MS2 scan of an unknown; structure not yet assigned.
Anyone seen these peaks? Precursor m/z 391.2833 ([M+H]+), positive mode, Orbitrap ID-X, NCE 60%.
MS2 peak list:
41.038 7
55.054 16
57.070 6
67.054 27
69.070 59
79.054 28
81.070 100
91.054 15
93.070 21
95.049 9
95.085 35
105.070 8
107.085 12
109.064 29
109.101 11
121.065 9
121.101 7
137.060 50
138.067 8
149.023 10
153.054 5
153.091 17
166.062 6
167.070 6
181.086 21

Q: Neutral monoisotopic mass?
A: 390.2770
Q: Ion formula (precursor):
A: C24H39O4+
Q: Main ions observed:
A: 181.086 C10H13O3+, 137.060 C8H9O2+, 109.064 C7H9O+, 95.085 C7H11+, 81.070 C6H9+, 79.054 C6H7+, 69.070 C5H9+, 67.054 C5H7+
Q: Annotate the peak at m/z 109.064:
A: C7H9O+
Q: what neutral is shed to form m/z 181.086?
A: C14H26O
Q: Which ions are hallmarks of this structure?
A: 69.070 = prenyl cation
Q: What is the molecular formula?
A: C24H38O4
Q: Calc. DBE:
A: 6
Q: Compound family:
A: Lipids and lipid-like molecules / Prenol lipids
Q: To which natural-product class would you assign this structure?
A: Terpenoids; Meroterpenoids
Q: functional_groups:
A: ketone, alcohol, methoxy, prenyl
Q: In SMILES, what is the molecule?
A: COC1=C(OC)C(O)C(CC=C(C)CCC=C(C)CCC=C(C)C)C(C)C1=O
Q: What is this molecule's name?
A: antroquinonol
Q: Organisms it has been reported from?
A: Taiwanofungus camphoratus
